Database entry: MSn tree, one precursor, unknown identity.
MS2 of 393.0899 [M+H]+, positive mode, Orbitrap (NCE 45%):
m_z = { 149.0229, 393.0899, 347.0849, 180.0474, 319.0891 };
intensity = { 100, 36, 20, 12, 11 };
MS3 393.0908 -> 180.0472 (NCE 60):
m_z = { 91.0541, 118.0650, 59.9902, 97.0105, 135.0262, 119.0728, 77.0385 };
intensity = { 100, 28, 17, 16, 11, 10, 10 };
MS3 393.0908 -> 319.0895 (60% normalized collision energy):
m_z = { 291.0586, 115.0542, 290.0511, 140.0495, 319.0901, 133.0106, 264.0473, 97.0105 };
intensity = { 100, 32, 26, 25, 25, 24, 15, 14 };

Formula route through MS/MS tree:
C21H17N2O4S+ -(C2H2O3)-> C19H15N2OS+
FORMULA: C21H16N2O4S
CLASS: Thienopyrimidines
SMILES: O=C(O)c1cccc(-c2ccc(-c3nc4sc5c(c4c(=O)[nH]3)CCCC5)o2)c1
